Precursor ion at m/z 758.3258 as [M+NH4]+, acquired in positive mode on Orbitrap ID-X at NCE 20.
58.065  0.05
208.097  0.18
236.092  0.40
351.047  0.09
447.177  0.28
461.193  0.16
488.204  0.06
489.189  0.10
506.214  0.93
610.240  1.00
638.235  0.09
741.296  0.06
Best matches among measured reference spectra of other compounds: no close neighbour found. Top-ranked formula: C37H48N4O8S2. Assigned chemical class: Carboxylic acids and derivatives / Amino acids, peptides, and analogues. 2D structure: CCCCC1(CCCC)CN(c2ccccc2)c2cc(SC)c(OCC(=O)NC(C(=O)NC(CC)C(=O)O)c3ccc(O)cc3)cc2S(=O)(=O)N1. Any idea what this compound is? Odevixibat.
